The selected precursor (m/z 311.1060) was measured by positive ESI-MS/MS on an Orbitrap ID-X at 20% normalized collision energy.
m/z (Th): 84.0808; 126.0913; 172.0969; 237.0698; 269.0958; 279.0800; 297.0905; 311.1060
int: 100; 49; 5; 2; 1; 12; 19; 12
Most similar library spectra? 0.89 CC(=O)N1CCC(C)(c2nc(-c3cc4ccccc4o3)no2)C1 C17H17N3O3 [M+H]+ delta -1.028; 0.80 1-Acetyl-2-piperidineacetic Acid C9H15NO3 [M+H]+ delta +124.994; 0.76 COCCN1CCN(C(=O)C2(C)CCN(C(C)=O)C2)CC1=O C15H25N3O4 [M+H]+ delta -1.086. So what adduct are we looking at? [M+H]+. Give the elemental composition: C14H18N2O4S. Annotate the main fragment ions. 297.0905 C13H17N2O4S+; 126.0913 C7H12NO+; 84.0808 C5H10N+. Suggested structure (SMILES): COC(=O)c1csc(NC(=O)C2(C)CCN(C(C)=O)C2)c1.
